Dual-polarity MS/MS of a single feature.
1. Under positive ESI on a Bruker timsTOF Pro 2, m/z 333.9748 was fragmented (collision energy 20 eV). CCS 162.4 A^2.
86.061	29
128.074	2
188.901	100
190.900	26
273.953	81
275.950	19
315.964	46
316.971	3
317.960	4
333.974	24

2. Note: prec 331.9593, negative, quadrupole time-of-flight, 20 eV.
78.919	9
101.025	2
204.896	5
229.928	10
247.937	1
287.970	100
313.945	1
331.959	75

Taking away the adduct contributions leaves 332.9675 from 333.9748 as [M+H]+; 332.9666 from 331.9593 as [M-H]-.
Give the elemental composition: C11H12BrNO4S. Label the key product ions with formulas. from the [M+H]+ precursor, 315.964 C11H11BrNO3S+; 273.953 C9H9BrNO2S+; 188.901 C5H2BrOS+; 86.061 C4H8NO+. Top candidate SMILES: O=C(O)CC1COCCN1C(=O)c1csc(Br)c1. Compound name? 2-[4-(5-bromothiophene-3-carbonyl)morpholin-3-yl]acetic acid.
